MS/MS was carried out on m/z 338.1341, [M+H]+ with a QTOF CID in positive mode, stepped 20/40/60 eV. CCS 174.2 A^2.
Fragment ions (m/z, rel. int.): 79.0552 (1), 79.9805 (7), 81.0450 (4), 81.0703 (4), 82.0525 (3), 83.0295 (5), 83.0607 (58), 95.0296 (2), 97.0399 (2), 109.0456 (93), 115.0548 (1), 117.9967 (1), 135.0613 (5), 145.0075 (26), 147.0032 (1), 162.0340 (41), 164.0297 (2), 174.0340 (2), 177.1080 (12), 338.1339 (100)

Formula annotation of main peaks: 177.1080 C12H14F+, 145.0075 C4H5N2O2S+, 109.0456 C7H6F+, 83.0607 C4H7N2+, 79.9805 H2NO2S+
Diagnostic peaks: 109.0456 = fluorobenzyl
What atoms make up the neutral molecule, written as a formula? C16H20FN3O2S
What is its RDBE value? 8
Notes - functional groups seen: sulfonamide, benzene ring, pyrazole, aryl fluoride
Record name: N-{[1-(4-fluorophenyl)cyclopentyl]methyl}-1-methyl-1H-pyrazole-4-sulfonamide
Report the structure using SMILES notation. Cn1cc(S(=O)(=O)NCC2(c3ccc(F)cc3)CCCC2)cn1
